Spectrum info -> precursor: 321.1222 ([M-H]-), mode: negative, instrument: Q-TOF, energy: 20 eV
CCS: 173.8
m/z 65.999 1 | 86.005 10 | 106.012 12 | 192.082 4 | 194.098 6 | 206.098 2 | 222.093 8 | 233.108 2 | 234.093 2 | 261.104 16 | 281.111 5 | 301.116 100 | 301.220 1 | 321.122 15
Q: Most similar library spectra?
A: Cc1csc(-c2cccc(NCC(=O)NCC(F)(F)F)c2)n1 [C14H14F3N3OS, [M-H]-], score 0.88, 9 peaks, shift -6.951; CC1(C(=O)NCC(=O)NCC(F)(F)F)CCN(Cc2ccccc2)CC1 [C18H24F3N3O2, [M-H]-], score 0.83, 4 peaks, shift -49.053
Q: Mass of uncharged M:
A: 322.1293
Q: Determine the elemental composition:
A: C17H17F3N2O
Q: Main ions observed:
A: 301.116 C17H15F2N2O-; 281.111 C17H14FN2O-; 261.104 C17H13N2O-; 222.093 C15H12NO-; 194.098 C14H12N-; 106.012 C3H2F2NO-; 86.005 C3HFNO-
Q: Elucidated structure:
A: O=C(CNc1ccccc1Cc1ccccc1)NCC(F)(F)F
